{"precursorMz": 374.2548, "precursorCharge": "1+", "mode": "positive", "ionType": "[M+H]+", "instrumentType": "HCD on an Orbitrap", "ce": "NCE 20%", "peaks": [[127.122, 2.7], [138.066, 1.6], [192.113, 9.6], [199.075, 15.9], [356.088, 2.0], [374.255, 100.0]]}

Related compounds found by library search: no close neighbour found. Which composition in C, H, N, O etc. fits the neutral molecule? C20H31N5O2. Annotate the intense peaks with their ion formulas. 192.113 C10H14N3O+. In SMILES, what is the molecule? O=c1c(N2CCC(OCC#CCN3CCN(CC)CC3)CC2)nccn1C.
